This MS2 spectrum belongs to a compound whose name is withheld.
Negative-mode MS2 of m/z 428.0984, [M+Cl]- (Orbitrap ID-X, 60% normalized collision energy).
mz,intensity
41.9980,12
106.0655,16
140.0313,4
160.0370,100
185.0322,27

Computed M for [M+Cl]-: 428.0984 - 34.9694 = 393.1290
73 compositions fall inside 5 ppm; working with C19H18F3N3O3 (-2.6 ppm; RDBE 11).
Interpretation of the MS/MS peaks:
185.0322 C8H4F3N2-, loss of C11H14ClNO3
160.0370 C7H5F3N-, loss of C12H13ClN2O3
140.0313 C7H4F2N-, loss of C12H14ClFN2O3
106.0655 C7H8N-, loss of C12H10ClF3N2O3
41.9980 CNO-, loss of C18H18ClF3N2O2; cyanate
Fragment-to-structure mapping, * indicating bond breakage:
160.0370 *Nc1ccccc1C(F)(F)F
106.0655 *N(*)c1ccc(C)cc1
These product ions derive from Cc1ccc(N2CC(CNC(=O)Nc3ccccc3C(F)(F)F)OC2=O)cc1, molecular formula C19H18F3N3O3.
Closely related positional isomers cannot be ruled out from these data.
